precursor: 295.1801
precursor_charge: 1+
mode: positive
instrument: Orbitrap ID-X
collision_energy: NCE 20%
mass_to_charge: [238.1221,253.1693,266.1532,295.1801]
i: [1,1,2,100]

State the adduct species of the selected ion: [M+H]+
Anyone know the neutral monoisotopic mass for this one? 294.1732
Possible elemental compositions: C19H22N2O (-1.3 ppm), C11H24ClFN6 (-2.3 ppm), C14H22F4N2 (+3.1 ppm), C12H19FN8 (+3.9 ppm); 6 CHNOPSFCl formulas within 5 ppm
Predicted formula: C19H22N2O
Compound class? Alkaloids and derivatives > Eburnan-type alkaloids
Record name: eburnamonine
Annotated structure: CCC12CCCN3CCc4c(n(c5ccccc45)C(=O)C1)C32
What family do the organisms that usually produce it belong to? Apocynaceae
